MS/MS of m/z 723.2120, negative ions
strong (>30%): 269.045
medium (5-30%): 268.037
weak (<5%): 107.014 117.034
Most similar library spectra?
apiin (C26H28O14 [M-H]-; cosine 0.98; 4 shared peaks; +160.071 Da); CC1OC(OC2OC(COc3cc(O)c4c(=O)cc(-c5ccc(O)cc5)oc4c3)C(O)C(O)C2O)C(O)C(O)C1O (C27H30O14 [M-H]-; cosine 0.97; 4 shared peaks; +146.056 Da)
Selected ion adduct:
[M-H]-
Formula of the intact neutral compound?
C33H40O18
PRECURSOR_FORMULA:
C33H39O18-
What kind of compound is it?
Flavonoids / Flavonoid glycosides
Natural-product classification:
Shikimates and Phenylpropanoids / Flavonoids
Which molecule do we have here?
Ligustroflavone
Give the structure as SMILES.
CC1OC(OCC2OC(Oc3cc(O)c4c(=O)cc(-c5ccc(O)cc5)oc4c3)C(OC3OC(C)C(O)C(O)C3O)C(O)C2O)C(O)C(O)C1O
Occurrence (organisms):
Ligustrum vulgare
Instrument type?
Orbitrap ID-X
Which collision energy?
NCE 60
